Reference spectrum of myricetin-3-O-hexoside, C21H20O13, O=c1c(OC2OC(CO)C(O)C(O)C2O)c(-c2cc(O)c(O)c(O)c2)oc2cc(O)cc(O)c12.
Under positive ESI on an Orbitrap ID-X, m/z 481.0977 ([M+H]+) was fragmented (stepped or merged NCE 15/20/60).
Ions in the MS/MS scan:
319.0450 ... 100 [C15H11O8+]; 153.0184 ... 11 [C7H5O4+]; 61.0284 ... 6 [C2H5O2+]; 245.0448 ... 6; 273.0399 ... 6 [C14H9O6+]; 165.0186 ... 4 [C8H5O4+]; 217.0500 ... 4; 85.0282 ... 4 [C4H5O2+]; 91.0386 ... 3 [C3H7O3+]; 111.0078 ... 3 [C5H3O3+]; 97.0283 ... 2 [C5H5O2+]; 137.0235 ... 2
